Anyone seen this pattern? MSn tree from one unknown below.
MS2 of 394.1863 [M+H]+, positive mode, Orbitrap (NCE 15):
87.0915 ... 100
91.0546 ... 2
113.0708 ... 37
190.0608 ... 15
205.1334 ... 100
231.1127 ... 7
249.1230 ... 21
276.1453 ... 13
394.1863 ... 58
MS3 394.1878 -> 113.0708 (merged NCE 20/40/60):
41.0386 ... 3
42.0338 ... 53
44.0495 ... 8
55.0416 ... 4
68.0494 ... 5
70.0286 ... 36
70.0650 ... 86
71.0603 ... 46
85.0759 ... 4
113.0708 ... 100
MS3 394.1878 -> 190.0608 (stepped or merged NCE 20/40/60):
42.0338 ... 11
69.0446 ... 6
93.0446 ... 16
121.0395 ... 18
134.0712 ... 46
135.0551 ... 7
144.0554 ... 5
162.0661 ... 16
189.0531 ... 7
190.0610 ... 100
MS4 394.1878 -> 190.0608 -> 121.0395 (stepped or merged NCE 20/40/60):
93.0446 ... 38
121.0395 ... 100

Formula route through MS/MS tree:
C21H24N5O3+ -(C16H15N3O2)-> C5H9N2O+
C21H24N5O3+ -(C12H16N2O)-> C9H8N3O2+ -(C3H3NO)-> C6H5N2O+
formula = C21H23N5O3
smiles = C(=O)(Cc1ccccc1)N1CCN(C(=O)Nc2cn(C)nc2-c2ccco2)CC1
